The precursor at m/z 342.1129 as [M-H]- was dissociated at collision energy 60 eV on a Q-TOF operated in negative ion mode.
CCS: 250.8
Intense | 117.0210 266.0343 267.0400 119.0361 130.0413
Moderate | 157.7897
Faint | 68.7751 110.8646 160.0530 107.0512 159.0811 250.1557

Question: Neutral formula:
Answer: C17H18ClN5O
Question: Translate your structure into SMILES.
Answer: CN1CCOC(C(Nc2cnc(C#N)cn2)c2ccc(Cl)cc2)C1
